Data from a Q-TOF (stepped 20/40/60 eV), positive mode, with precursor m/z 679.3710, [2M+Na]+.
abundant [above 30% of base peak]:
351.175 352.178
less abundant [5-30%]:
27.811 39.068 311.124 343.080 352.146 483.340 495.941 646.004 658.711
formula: C18H24N4O2
